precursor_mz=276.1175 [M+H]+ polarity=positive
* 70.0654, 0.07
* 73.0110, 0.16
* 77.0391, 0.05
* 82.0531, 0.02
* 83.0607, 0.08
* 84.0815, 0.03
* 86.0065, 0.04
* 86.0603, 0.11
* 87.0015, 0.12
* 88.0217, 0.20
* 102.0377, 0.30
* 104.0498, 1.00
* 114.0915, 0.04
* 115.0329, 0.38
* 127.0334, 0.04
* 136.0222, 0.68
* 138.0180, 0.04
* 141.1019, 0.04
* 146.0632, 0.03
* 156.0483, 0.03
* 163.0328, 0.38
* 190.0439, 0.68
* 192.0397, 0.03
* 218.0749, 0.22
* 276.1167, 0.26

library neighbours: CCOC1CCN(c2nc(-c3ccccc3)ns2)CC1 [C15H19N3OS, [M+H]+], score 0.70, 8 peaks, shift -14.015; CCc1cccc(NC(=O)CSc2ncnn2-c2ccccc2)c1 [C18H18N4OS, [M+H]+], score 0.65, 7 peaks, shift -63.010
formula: C14H17N3OS
precursor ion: C14H18N3OS+
fragments: 218.0749 C11H12N3S+; 190.0439 C9H8N3S+; 163.0328 C8H7N2S+; 87.0015 C2H3N2S+; 86.0603 C4H8NO+
smiles: CC1CN(c2nc(-c3ccccc3)ns2)CCCO1
name: 2-methyl-4-(3-phenyl-1,2,4-thiadiazol-5-yl)-1,4-oxazepane
instrument: Bruker timsTOF Pro 2
collision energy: 40 eV
ccs: 162.4
